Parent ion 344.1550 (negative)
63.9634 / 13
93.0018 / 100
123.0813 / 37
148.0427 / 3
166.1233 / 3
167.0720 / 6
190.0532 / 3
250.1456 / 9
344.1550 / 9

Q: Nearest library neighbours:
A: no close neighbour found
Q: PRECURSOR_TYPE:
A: [M-H]-
Q: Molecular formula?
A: C16H27NO5S
Q: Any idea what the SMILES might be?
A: CCS(=O)(=O)C1CCN(C(=O)CC2(CC(=O)O)CCCC2)CC1
Q: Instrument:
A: Bruker timsTOF Pro 2
Q: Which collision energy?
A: 40 eV
Q: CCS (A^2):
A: 177.4
